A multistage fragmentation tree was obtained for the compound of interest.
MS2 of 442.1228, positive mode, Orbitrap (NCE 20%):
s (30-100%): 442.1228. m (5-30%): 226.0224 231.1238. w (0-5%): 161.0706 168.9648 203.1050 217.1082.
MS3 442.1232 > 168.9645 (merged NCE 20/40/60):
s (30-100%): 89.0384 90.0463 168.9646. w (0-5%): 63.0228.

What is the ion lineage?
C21H25BrN5O+ -(C14H19N5O)-> C7H6Br+
adduct: [M+H]+
formula: C21H24BrN5O
smiles: CCc1noc(-c2cccnc2N2CCCN(Cc3ccc(Br)cc3)CC2)n1
name: 1-[(4-BROMOPHENYL)METHYL]-4-[3-(3-ETHYL-1,2,4-OXADIAZOL-5-YL)PYRIDIN-2-YL]-1,4-DIAZEPANE
